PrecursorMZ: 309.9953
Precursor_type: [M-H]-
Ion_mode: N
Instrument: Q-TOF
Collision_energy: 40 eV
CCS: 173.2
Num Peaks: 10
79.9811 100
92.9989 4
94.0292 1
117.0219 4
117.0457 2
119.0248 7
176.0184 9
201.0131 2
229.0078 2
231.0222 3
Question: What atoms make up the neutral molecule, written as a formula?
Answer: C11H9N3O4S2
Question: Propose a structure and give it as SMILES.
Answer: Cc1oc(-c2nc(-c3cccs3)no2)cc1S(N)(=O)=O
